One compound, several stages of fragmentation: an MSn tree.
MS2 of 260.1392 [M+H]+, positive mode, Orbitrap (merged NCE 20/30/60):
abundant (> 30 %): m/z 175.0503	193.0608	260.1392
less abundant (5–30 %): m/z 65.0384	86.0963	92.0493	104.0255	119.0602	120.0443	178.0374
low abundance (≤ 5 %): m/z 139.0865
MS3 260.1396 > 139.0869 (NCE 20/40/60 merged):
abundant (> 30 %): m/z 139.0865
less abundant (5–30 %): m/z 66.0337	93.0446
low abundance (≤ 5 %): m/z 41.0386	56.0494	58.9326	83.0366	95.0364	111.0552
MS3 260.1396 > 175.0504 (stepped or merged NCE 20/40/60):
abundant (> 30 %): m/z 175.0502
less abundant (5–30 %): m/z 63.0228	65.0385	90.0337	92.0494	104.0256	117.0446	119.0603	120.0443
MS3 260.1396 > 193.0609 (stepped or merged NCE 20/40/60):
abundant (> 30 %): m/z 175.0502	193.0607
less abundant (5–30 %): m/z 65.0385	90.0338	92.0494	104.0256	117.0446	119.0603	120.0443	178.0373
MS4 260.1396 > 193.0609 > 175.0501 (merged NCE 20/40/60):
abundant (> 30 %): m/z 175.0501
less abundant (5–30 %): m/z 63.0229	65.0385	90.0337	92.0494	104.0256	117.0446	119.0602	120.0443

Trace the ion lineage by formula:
C14H18N3O2+ -(C5H11N)-> C9H7N2O2+
- Top-ranked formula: C14H17N3O2
- Putative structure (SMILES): COc1cccc2c(C(=O)N3CCCCC3)n[nH]c12
